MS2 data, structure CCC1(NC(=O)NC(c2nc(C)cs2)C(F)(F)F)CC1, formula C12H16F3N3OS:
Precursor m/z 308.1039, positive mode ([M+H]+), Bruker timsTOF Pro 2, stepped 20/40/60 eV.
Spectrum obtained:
{"peakList": [[223.015,20,"C7H6F3N2OS+"],[199.032,4],[197.036,71,"C6H8F3N2S+"],[182.006,5],[180.009,100,"C6H5F3NS+"],[177.030,3],[136.037,18],[130.013,7],[100.022,2,"C4H6NS+"],[86.096,6,"C5H12N+"],[72.003,11],[70.995,4]]}
Collision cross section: 161.5
